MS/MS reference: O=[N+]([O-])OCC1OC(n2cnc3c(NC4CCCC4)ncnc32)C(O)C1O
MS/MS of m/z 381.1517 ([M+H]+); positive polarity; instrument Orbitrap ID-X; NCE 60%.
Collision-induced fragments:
69.0699|4
136.0620|6
149.0698|2
150.0777|4
178.0727|100
204.1250|3
246.1355|26
